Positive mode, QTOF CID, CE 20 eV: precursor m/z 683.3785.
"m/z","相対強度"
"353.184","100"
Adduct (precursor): [2M+Na]+
Enter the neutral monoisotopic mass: 330.1943
Anyone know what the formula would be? C19H26N2O3
